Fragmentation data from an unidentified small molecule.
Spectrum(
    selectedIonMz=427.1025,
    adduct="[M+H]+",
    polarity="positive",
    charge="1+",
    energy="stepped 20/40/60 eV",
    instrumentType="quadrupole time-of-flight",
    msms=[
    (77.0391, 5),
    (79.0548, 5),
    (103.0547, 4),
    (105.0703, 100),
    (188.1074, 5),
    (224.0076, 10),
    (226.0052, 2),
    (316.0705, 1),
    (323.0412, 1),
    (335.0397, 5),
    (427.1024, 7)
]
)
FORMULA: C22H23BrN2O2
SMILES: Cc1ccc(CN2C(=O)CCC2C(=O)Nc2cc3c(cc2Br)CCC3)cc1
